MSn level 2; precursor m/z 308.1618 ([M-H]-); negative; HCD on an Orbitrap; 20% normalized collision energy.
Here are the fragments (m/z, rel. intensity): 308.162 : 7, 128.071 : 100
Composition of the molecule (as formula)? C15H23N3O4. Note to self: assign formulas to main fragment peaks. 128.071 C6H10NO2-. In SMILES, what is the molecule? CC(C)(C)c1coc(CNC(=O)N2CCCC(C(=O)O)C2)n1.
